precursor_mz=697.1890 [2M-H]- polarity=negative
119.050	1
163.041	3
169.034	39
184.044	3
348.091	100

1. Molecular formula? C17H19NO5S
2. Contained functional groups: carboxylic acid, phenol, sulfonamide, benzene ring
3. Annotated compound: (2S)-2-(2-ethylbenzenesulfonamido)-3-(4-hydroxyphenyl)propanoic acid
4. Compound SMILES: CCc1ccccc1S(=O)(=O)NC(Cc1ccc(O)cc1)C(=O)O
5. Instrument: Bruker timsTOF Pro 2
6. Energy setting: stepped 20/40/60 eV
7. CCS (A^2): 247.1
